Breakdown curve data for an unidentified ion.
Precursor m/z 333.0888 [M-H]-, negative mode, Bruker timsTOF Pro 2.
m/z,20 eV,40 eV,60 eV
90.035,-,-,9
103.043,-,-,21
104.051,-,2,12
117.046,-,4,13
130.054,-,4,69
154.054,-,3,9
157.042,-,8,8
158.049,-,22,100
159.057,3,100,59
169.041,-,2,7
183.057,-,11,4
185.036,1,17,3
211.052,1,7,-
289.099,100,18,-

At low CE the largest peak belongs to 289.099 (C18H13N2O2-); by high CE, 158.049 (C9H6N2O-) is largest.
1. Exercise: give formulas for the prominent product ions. 289.099 C18H13N2O2-, 185.036 C10H5N2O2-, 183.057 C11H7N2O-, 159.057 C9H7N2O-, 158.049 C9H6N2O-, 130.054 C8H6N2-, 104.051 C7H6N-, 103.043 C7H5N-
2. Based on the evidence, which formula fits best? C19H14N2O4
3. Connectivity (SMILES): O=C1OC(C(=O)Nc2cccc(-c3cnco3)c2)Cc2ccccc21
